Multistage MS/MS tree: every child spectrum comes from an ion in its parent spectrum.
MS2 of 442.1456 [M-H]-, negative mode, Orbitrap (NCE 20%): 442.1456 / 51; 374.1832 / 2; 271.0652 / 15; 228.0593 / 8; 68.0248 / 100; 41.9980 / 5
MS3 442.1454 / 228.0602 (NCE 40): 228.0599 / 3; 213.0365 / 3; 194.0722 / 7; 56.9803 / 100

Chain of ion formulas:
C23H20N7OS-, minus C11H10N4O gives C12H10N3S-
FORMULA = C23H21N7OS
SMILES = Cc1nn(C)c2nc(-c3cccs3)cc(C(=O)NCc3ccccc3Cn3cncn3)c12
